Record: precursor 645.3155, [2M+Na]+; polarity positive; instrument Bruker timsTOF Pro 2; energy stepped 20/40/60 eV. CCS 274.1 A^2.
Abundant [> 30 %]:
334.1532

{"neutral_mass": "311.1634", "formula": "C18H21N3O2", "fragments": "334.1532 C18H21N3NaO2+", "rdbe": "10"}
